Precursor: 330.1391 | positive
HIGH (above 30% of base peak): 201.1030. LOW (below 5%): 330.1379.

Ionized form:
[M+H]+
Candidate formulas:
C12H22ClF2N3O3 (+0.1 ppm), C16H19N5OS (+2.4 ppm), C14H24N3O2PS (-2.6 ppm), C13H29ClNO2PS (-8.2 ppm), C13H15N9O2 (-9.3 ppm); 46 CHNOPSFCl formulas within 10 ppm
What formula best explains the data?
C16H19N5OS
Annotation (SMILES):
CCc1nsc(NC(c2cccc(OC)c2)c2nccn2C)n1
Instrument:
Bruker timsTOF Pro 2
CE:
20 eV
Collision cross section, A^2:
177.7
